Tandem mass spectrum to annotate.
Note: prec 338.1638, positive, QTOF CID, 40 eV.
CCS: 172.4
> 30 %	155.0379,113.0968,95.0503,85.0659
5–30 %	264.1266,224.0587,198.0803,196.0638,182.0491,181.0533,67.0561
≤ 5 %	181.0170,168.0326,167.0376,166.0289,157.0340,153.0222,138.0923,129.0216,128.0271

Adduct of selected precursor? [M+H]+
Neutral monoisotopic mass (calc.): 337.1557
m/z 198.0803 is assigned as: C9H13ClN3+
What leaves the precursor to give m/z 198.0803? C8H12O2
Empirical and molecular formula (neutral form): C17H24ClN3O2
Top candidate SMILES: CCOC1(C(=O)N2CCN(c3ncccc3Cl)CC2)CCCC1
